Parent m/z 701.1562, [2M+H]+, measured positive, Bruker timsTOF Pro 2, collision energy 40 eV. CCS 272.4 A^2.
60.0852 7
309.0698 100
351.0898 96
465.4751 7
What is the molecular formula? C13H14ClF3N4O2
Q: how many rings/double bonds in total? 7
